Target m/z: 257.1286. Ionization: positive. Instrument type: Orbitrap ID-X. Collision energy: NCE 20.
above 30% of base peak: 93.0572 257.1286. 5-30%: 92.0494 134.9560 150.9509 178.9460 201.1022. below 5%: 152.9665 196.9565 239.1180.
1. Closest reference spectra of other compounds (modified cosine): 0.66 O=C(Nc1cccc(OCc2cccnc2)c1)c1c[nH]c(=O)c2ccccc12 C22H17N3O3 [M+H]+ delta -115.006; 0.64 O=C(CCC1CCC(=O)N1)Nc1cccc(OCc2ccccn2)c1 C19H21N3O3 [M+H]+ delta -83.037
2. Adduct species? [M+H]+
3. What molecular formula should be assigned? C15H16N2O2
4. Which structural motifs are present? amide; benzene ring; pyridine
5. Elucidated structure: c1(NC(=O)CC)cccc(OCc2cccnc2)c1
